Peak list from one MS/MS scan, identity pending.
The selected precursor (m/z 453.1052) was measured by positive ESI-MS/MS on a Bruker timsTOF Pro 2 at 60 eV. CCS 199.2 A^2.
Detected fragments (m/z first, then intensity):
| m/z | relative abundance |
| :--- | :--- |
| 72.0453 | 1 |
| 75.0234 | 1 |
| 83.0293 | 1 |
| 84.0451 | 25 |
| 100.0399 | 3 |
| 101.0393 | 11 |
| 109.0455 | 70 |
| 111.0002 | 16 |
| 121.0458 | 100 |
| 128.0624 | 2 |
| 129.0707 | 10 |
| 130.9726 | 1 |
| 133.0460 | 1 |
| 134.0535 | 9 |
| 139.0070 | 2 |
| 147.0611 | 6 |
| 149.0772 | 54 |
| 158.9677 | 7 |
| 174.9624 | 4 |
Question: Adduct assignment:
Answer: [M+H]+
Question: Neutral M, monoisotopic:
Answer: 452.0973
Question: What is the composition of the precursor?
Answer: C21H23ClFN2O4S+
Question: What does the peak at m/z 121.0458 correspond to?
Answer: C8H6F+
Question: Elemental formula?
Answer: C21H22ClFN2O4S
Question: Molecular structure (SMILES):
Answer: O=C(NC1(c2ccc(F)cc2)CCC1)C1CN(S(=O)(=O)c2ccccc2Cl)CCO1
